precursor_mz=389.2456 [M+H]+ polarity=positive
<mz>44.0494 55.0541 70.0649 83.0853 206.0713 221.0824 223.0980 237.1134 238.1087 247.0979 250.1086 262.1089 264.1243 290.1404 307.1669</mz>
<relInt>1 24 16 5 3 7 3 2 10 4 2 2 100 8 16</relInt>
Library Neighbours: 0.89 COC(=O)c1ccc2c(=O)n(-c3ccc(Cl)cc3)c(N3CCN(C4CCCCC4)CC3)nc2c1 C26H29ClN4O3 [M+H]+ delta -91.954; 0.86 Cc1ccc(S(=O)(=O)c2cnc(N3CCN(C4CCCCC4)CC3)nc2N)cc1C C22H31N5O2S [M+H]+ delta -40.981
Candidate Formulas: C20H37O5P (+1.2 ppm), C23H28N6 (+2.0 ppm), C17H35F3N2O2S (+3.1 ppm), C15H32N8O2S (+3.7 ppm), C14H34ClFN6O3 (+4.7 ppm); 22 CHNOPSFCl formulas within 5 ppm
Formula: C23H28N6
Smiles: c1cc2c(N3CCNCC3)nc(-c3ccnc(NC4CCCCC4)c3)cc2cn1
Instrument: Orbitrap ID-X
Collision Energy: 60% (normalized)
